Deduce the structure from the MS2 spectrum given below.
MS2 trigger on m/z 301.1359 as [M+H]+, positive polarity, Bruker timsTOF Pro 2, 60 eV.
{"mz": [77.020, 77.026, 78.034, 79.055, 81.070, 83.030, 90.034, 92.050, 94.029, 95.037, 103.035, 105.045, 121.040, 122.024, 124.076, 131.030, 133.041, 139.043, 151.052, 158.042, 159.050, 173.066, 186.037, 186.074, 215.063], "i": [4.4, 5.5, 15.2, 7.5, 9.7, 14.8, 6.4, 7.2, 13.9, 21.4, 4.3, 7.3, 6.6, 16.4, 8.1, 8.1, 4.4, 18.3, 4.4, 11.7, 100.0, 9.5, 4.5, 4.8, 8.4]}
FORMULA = C14H18F2N2O3
SMILES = CC1(C)C(O)CCN1C(=O)c1ccnc(OCC(F)F)c1
